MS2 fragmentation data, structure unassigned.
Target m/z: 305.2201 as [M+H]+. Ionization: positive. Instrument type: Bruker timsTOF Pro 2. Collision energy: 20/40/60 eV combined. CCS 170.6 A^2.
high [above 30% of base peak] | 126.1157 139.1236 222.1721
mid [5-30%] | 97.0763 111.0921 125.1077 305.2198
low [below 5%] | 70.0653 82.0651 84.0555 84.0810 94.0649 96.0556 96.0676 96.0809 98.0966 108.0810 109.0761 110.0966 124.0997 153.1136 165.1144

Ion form [M+H]+; neutral M computed as 305.2201 - 1.0073 = 304.2128.
7 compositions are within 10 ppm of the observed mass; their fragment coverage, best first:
C14H24N8 +1.4 ppm, 99%
C11H25FN8O -2.3 ppm, 62%
C11H28N8S -9.7 ppm, 62%
C16H27F3N2 +0.6 ppm, 60%
C18H28N2O2 -7.4 ppm, 60%
On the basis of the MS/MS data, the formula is C14H24N8 (+1.4 ppm; 7 rings and double bonds).
Main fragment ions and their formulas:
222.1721 C11H20N5+, loss of C3H5N3
139.1236 C8H15N2+, loss of C6H10N6
126.1157 C7H14N2+, loss of C7H11N6
125.1077 C7H13N2+, loss of C7H12N6
124.0997 C7H12N2+, loss of C7H13N6
111.0921 C6H11N2+, loss of C8H14N6
96.0809 C6H10N+, loss of C8H15N7
Substructures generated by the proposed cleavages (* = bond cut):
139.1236 *CN1CC(C)N(C*)C(C)C1
111.0921 *N1CC(C)N(*)C(C)C1
Annotated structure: 2,6-dimethyl-1,4-bis[(1-methyl-1H-1,2,4-triazol-5-yl)methyl]piperazine (C14H24N8), CC1CN(Cc2ncnn2C)CC(C)N1Cc1ncnn1C
Any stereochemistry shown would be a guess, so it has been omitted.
